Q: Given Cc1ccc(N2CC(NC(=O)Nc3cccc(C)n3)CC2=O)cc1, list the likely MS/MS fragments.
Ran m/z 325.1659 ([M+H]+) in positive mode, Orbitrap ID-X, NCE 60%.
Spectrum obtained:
strong (>30%): 109.0759 [C6H9N2+] 135.0552 [C7H7N2O+] 146.0963 [C10H12N+] 174.0913 [C11H12NO+]
medium (5-30%): 110.0599 118.0650 [C8H8N+] 131.0729 [C9H9N+] 217.0973 [C12H13N2O2+]
